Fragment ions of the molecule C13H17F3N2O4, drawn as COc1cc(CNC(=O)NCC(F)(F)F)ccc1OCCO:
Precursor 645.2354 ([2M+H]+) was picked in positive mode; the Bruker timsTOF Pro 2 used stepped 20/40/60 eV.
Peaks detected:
Product m/z | 181.0865 | 137.0606 | 169.0862 | 151.0753 | 125.0607 | 123.0439 | 155.0419 | 163.0740
relative abundance | 100 | 66 | 58 | 25 | 17 | 7 | 6 | 2
label | C10H13O3+ | - | C9H13O3+ | C9H11O2+ | - | C7H7O2+ | - | -
CCS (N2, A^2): 227.2
